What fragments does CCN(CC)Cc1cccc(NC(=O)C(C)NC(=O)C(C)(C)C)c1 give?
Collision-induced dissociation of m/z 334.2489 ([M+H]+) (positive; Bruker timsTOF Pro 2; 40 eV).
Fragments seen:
big peaks: m/z 160.076 [C10H10NO+]
mid-size peaks: m/z 177.102 [C10H13N2O+] 175.087 [C10H11N2O+] 159.092 [C10H11N2+] 149.108 [C9H13N2+] 142.066 [C10H8N+] 132.082 [C9H10N+] 128.108 [C7H14NO+] 108.081 [C7H10N+] 106.065 [C7H8N+]
small peaks: m/z 261.159 [C15H21N2O2+] 205.098 [C11H13N2O2+] 190.123 [C12H16NO+] 179.154 [C11H19N2+] 156.102 [C8H14NO2+] 134.060 [C8H8NO+] 115.054 [C9H7+] 102.092 [C5H12NO+] 85.065 [C5H9O+] 72.081 [C4H10N+]
CCS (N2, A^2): 180.1
